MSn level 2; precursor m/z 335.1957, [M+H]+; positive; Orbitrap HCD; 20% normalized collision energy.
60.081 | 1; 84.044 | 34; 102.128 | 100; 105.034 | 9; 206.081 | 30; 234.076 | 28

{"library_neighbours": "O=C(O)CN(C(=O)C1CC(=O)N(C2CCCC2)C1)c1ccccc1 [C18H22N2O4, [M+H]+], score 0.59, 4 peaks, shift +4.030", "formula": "C18H26N2O4", "class": "Amino acids, peptides, and analogues", "smiles": "CCCN(CCC)C(=O)C(CCC(=O)O)NC(=O)c1ccccc1", "name": "proglumide"}
